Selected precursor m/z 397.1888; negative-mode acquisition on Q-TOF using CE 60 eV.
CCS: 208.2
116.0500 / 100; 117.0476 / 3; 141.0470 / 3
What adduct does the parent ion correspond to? [M+HCOO]-
Exact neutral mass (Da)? 352.1899
Which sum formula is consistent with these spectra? C20H24N4O2
Determine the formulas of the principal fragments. 141.0470 C9H5N2-, 117.0476 C7H5N2-, 116.0500 C8H6N-
rdbe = 11
Substructures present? amide, nitrile, benzene ring, pyrazole
Annotated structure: Cc1nn(C)c(C)c1C1OCCC1CNC(=O)Cc1ccc(C#N)cc1
